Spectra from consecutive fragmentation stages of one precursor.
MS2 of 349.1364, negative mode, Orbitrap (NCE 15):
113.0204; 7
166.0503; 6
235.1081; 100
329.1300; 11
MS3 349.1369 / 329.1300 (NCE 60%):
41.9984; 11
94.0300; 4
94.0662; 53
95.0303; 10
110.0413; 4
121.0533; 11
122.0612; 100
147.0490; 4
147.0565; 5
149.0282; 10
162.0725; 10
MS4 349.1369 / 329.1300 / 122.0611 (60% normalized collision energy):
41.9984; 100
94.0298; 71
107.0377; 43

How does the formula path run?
C18H19F2N2O3-, minus FH gives C18H18FN2O3-, minus C11H10FNO2 gives C7H8NO-
ADDUCT	[M-H]-
FORMULA	C18H20F2N2O3
SMILES	O=c1cc(C(=O)NC(CC)C(O)c2c(F)cccc2F)cc(CC)[nH]1
